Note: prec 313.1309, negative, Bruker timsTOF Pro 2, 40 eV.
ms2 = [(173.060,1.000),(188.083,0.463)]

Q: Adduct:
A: [M-H]-
Q: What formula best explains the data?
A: C16H18N4O3
Q: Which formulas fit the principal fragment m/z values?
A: 188.083 C10H10N3O-
Q: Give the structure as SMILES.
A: Cc1nc2c(c(C)c1CNC(=O)Cc1ccco1)c(=O)[nH]n2C
